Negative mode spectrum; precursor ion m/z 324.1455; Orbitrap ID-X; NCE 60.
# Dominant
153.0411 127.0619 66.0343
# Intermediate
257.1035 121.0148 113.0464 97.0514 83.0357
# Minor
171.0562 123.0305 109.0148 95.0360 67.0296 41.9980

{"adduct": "[M-H]-", "formula": "C17H19N5O2", "fragments": "257.1035 C13H13N4O2-; 153.0411 C5H5N4O2-; 127.0619 C4H7N4O-; 83.0357 C2H3N4-; 66.0343 C4H4N-", "smiles": "COCc1nc(NC(=O)CC(c2ccccc2)n2cccc2)n[nH]1"}
